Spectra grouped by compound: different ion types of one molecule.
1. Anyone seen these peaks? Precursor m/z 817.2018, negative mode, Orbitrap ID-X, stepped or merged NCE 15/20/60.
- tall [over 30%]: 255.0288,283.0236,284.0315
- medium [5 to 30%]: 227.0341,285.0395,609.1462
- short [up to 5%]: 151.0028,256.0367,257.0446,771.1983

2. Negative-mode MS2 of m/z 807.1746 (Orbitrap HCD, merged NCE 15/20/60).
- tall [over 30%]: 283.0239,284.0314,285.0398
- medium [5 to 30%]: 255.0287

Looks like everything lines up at 772.2036 from 817.2018 as [M+HCOO]-, 772.2052 from 807.1746 as [M+Cl]- neutral.
{"formula": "C33H40O21", "fragments": "from the [M+Cl]- precursor, 285.0398 C15H9O6-, 283.0239 C15H7O6-", "class": "Phenylpropanoids and polyketides / Flavonoids", "smiles": "c1(OC2OC(CO)C(O)C(O)C2OC2OC(CO)C(O)C(O)C2O)c(-c2ccc(O)cc2)oc2cc(OC3OC(CO)C(O)C(O)C3O)cc(O)c2c1=O", "name": "Kaempferol 3-sophoroside-7-glucoside"}
